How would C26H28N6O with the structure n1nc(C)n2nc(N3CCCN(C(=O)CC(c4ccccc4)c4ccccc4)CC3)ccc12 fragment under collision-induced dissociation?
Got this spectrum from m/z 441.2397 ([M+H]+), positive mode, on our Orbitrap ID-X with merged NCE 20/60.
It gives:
441.2392 100 C26H29N6O+
233.1510 6 C11H17N6+
231.1356 3 C11H15N6+
190.1086 2 C9H12N5+
188.0929 2 C9H10N5+
176.0930 9 C8H10N5+
167.0854 14 C13H11+
162.0772 3 C7H8N5+
135.0663 5 C6H7N4+
